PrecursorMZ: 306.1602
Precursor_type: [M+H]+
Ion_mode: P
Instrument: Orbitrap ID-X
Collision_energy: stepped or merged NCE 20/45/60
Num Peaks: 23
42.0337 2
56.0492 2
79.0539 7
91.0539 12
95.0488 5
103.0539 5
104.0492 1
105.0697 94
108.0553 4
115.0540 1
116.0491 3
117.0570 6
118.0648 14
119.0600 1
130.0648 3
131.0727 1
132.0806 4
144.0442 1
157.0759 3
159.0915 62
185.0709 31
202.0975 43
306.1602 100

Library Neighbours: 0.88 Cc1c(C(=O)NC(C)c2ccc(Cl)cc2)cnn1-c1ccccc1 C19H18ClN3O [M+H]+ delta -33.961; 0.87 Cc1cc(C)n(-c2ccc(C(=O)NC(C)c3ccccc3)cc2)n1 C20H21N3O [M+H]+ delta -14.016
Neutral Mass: 305.1528
Candidate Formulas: C19H19N3O (+0.4 ppm), C13H24ClF4N (-1.4 ppm), C9H17F2N9O (+1.7 ppm), C7H22F2N7O2P (-3.7 ppm); 10 CHNOPSFCl formulas within 5 ppm
Formula: C19H19N3O
Groups: amide; benzene ring; pyrazole
Smiles: c1ccccc1C(C)NC(=O)c1cc(C)nn1-c1ccccc1
